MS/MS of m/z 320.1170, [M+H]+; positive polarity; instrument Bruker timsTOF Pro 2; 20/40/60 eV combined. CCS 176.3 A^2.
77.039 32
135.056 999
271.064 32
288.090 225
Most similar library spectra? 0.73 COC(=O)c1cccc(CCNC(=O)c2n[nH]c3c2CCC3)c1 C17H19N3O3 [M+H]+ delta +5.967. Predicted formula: C16H18ClN3O2. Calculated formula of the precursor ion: C16H19ClN3O2+. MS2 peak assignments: 288.090 C15H15ClN3O+, 271.064 C15H12ClN2O+, 135.056 C7H7N2O+. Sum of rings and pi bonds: 9. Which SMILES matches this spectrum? COC(CNC(=O)c1n[nH]c2c1CCC2)c1cccc(Cl)c1. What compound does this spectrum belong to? N-[2-(3-chlorophenyl)-2-methoxyethyl]-1H,4H,5H,6H-cyclopenta[c]pyrazole-3-carboxamide.
